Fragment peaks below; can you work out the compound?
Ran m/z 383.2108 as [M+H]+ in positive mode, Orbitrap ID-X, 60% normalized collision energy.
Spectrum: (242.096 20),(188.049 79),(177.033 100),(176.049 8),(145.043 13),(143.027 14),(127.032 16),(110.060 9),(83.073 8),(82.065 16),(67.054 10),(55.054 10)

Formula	C18H30N4O3S
Smiles	CCn1cnc(S(=O)(=O)N2CCC(C(=O)NC3CCCCCC3)CC2)c1
